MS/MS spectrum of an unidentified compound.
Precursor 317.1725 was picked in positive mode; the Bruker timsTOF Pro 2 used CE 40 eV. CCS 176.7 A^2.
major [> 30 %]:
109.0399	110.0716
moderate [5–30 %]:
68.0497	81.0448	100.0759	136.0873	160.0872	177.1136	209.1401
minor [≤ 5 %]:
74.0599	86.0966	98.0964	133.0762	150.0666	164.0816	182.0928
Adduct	[M+H]+
Neutral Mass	316.1648
Precursor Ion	C15H21N6O2+
Fragments	209.1401 C10H17N4O+; 160.0872 C9H10N3+; 110.0716 C5H8N3+; 109.0399 C5H5N2O+; 100.0759 C5H10NO+
Formula	C15H20N6O2
Rdbe	9
Groups	amide, methoxy, pyrrolidine, imidazole
Smiles	COC1CC(c2nc(C3CC3)n[nH]2)N(C(=O)c2c[nH]c(C)n2)C1
